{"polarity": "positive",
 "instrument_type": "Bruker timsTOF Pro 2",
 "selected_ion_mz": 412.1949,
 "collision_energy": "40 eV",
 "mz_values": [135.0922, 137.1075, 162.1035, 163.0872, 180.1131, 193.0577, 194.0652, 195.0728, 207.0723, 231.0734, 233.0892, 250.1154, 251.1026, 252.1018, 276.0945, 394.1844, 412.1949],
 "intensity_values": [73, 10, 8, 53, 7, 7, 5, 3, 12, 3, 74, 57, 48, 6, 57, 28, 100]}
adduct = [M+H]+
precursor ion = C22H24F2N5O+
formula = C22H23F2N5O
smiles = O=C(Cc1cn2c(n1)CCCC2)NC1CCc2nc(-c3ccc(F)cc3F)cn2C1
